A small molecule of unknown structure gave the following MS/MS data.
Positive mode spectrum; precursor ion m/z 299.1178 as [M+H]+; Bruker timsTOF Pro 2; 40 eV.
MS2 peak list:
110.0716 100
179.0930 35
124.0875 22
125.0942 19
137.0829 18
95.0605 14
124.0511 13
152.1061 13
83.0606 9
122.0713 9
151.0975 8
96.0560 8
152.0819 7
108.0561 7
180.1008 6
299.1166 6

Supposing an [M+H]+ ion, M works out to 299.1178 - 1.0073 = 298.1105 Da.
Accurate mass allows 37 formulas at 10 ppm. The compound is C12H18N4O3S (+1.9 ppm, 6 rings plus double bonds).
Fragments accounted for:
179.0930 C8H11N4O+, loss of C4H8O2S
137.0829 C6H9N4+, loss of C6H10O3S
124.0875 C6H10N3+, loss of C6H9NO3S
124.0511 C5H6N3O+, loss of C7H13NO2S
110.0716 C5H8N3+, loss of C7H11NO3S
95.0605 C5H7N2+, loss of C7H12N2O3S
83.0606 C4H7N2+, loss of C8H12N2O3S
The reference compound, Cn1cc(N2CCN(S(=O)(=O)C3(C)CC3)CC2=O)cn1, has the formula C12H18N4O3S.
